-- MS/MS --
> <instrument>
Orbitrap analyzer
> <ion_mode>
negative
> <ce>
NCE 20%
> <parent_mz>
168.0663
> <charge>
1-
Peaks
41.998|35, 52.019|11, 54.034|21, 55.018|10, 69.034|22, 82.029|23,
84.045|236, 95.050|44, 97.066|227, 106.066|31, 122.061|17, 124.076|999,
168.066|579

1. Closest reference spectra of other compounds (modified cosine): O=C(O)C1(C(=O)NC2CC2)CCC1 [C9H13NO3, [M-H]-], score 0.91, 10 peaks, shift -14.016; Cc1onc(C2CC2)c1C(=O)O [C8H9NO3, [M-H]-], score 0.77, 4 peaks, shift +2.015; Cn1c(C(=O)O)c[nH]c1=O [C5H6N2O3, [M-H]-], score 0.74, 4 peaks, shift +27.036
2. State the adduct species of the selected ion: [M-H]-
3. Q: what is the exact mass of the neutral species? 169.0739
4. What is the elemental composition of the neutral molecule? C8H11NO3
5. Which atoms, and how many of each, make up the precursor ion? C8H10NO3-
6. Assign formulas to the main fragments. 124.076 C7H10NO-; 106.066 C7H8N-; 95.050 C6H7O-; 84.045 C4H6NO-; 41.998 CNO-
7. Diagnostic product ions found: 41.998 = cyanate
8. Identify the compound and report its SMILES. O=C(O)C1(C(=O)NC2CC2)CC1
